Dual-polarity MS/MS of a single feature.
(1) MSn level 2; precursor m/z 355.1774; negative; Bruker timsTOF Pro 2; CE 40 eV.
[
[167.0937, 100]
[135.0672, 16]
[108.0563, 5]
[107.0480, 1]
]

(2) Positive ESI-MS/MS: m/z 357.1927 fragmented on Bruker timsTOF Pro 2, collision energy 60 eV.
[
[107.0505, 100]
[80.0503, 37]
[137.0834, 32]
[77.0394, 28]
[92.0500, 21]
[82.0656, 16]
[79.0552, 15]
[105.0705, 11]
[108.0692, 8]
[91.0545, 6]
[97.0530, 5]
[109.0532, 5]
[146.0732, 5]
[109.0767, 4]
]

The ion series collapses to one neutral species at 356.1847 from 355.1774 as [M-H]-; 356.1854 from 357.1927 as [M+H]+.
formula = C19H24N4O3
fragments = from the [M-H]- precursor, 167.0937 C7H11N4O-; 135.0672 C6H7N4-; 108.0563 C5H6N3-
smiles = CC=CCOc1cccc(CC(=O)N2CC(OC)C(c3c[nH]nn3)C2)c1
